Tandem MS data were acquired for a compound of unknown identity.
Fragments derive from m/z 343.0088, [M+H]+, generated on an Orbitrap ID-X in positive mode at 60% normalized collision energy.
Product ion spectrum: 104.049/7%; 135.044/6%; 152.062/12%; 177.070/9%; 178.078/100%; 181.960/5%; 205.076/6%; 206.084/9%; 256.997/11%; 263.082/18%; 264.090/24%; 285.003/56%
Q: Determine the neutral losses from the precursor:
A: Br (a bromine radical) to 264.090; BrH (hydrogen bromide) to 263.082
Q: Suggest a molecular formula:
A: C16H11BrN2O2
Q: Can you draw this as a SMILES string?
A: Brc1cccc(-c2cc(-c3ccc4c(c3)OCO4)[nH]n2)c1
